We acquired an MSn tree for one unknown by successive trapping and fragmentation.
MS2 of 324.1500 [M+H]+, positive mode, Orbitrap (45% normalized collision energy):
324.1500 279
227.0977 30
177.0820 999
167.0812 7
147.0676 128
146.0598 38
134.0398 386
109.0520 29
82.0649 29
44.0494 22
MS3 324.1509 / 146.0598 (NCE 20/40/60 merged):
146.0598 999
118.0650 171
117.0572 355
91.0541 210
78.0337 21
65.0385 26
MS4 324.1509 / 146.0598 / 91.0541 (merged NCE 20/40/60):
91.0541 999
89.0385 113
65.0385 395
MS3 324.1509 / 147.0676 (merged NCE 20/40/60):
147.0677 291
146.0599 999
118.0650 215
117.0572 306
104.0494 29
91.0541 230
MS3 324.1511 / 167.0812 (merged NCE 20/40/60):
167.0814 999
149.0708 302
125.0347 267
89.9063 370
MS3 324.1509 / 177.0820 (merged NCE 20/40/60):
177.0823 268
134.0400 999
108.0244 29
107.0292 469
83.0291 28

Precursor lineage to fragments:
C19H19FN3O+, minus C10H11FN2 gives C9H8NO+, minus C2HNO gives C7H7+
C19H19FN3O+, minus C10H10FN2 gives C9H9NO+
C19H19FN3O+, minus C9H9NO gives C10H10FN2+
Assigned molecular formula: C19H18FN3O. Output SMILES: n12c(cccc1=O)C1CC(CN(Cc3ccc(C#N)cc3F)C1)C2.
